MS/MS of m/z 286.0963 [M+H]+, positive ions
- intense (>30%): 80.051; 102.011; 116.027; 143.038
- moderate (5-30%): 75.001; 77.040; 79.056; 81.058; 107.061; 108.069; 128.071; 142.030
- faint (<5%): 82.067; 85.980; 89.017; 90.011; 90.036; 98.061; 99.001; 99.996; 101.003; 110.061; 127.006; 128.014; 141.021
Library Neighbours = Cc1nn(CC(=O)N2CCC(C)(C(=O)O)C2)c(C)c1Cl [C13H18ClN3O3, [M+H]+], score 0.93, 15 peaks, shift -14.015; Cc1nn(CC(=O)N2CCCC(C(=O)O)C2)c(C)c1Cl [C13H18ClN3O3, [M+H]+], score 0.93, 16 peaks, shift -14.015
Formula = C12H16ClN3O3
Groups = carboxylic acid, amide, pyrrolidine, pyrazole, aryl chloride
Smiles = c1(C)c(Cl)c(C)nn1CC(=O)N1CCC(C(=O)O)C1
Instrument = Bruker timsTOF Pro 2
Collision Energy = 60 eV
Ccs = 164.4
